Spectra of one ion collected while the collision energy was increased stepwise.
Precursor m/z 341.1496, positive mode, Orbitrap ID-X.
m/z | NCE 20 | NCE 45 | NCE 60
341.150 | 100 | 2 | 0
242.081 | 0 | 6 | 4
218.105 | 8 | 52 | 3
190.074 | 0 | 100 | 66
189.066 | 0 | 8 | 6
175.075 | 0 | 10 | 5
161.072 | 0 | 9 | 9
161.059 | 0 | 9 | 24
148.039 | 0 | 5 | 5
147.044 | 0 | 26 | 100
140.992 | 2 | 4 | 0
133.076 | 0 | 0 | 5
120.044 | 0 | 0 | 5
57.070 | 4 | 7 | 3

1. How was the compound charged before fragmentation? [M+H]+
2. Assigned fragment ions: 218.105 C12H14N2O2+, 190.074 C10H10N2O2+
3. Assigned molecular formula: C19H20N2O4
4. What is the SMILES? CCOc1ccc(-c2n[nH]c(C)c2Oc2cccc(OC)c2)c(O)c1
